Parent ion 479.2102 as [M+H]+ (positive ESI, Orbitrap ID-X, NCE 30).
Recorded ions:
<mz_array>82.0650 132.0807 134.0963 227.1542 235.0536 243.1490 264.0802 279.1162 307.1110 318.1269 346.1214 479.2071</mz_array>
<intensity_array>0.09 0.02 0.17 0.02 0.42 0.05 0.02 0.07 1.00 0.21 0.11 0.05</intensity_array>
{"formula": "C26H30N4O3S", "name": "2-{1-[(3,5-DIMETHYL-1-PHENYL-1H-PYRAZOL-4-YL)SULFONYL]PIPERIDINE-4-CARBONYL}-1,2,3,4-TETRAHYDROISOQUINOLINE", "smiles": "Cc1nn(-c2ccccc2)c(C)c1S(=O)(=O)N1CCC(C(=O)N2CCc3ccccc3C2)CC1"}
